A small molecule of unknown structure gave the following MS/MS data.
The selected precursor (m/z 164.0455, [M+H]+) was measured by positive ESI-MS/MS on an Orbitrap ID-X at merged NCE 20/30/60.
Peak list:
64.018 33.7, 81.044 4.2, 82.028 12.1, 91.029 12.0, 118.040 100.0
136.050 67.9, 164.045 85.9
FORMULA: C7H5N3O2
SMILES: c1nc(C(=O)O)c2cc[nH]c2n1
NAME: 7H-PYRROLO[2,3-D]PYRIMIDINE-4-CARBOXYLIC ACID
